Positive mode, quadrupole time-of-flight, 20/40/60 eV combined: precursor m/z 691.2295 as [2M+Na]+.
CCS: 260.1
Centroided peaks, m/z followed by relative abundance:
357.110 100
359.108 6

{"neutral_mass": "334.1197", "formula": "C16H19ClN4O2", "groups": "amide; benzene ring; aryl chloride", "name": "1-(2-chlorophenyl)-N-(3-propyloxolan-3-yl)-1H-1,2,3-triazole-4-carboxamide", "smiles": "CCCC1(NC(=O)c2cn(-c3ccccc3Cl)nn2)CCOC1"}
